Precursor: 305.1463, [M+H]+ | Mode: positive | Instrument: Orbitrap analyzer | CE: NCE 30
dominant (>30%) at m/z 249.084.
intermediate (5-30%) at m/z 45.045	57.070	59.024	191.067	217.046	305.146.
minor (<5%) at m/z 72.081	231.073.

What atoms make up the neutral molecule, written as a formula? C17H18F2N2O
Translate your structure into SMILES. CCCCNNC(=O)c1ccc(-c2cccc(F)c2F)cc1
